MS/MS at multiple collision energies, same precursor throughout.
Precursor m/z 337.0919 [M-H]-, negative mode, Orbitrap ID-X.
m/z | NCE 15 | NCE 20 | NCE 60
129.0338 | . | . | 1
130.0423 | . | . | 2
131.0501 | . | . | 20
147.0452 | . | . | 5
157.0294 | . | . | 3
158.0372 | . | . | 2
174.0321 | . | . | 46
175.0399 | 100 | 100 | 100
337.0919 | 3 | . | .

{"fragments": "175.0399 C10H7O3-, 174.0321 C10H6O3-, 131.0501 C9H7O-", "formula": "C16H18O8", "np_class": "Polyketides / Naphthalenes / Naphthalenes and derivatives", "smiles": "OCC1OC(Oc2ccc(O)c3cccc(O)c23)C(O)C(O)C1O", "name": "alpha-Hydrojuglone 4-glucoside"}
